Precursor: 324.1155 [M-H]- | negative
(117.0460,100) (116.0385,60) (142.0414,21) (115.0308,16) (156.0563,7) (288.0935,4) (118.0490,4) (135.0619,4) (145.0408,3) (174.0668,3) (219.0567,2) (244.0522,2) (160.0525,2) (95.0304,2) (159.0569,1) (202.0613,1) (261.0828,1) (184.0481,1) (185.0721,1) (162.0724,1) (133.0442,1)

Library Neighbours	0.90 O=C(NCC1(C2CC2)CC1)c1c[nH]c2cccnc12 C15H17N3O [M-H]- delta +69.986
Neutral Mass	325.1227
Formula	C18H16FN3O2
Smiles	O=C(c1cccc2[nH]cnc12)N1CC(O)CC1c1cccc(F)c1
Instrument	Bruker timsTOF Pro 2
Collision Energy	60 eV
Ccs	174.4
